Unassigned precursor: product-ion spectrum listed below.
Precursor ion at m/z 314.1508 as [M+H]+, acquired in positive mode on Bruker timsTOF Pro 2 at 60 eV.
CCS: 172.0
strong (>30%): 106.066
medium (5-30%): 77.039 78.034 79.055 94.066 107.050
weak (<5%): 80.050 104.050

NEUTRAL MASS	313.1426
PRECURSOR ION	C17H20N3O3+
FRAGMENTS	107.050 C7H7O+, 106.066 C7H8N+, 94.066 C6H8N+, 78.034 C5H4N+, 77.039 C6H5+
DIAGNOSTIC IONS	77.039 = phenyl
FORMULA	C17H19N3O3
RDBE	10
GROUPS	amide; benzene ring; pyridine
NAME	2-phenoxy-N-({[2-(pyridin-2-yl)ethyl]carbamoyl}methyl)acetamide
SMILES	O=C(CNC(=O)COc1ccccc1)NCCc1ccccn1
